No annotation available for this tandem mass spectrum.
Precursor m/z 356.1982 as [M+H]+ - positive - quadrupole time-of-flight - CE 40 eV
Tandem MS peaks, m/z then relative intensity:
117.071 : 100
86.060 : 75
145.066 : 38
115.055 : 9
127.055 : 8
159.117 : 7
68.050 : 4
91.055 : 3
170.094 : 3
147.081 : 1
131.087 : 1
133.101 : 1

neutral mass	355.1896
diagnostic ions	91.055 = benzyl/tropylium
formula	C20H25N3O3
rdbe	10
smiles	Cc1noc(C2CC(O)CN2C(=O)CC=Cc2ccc(C(C)C)cc2)n1
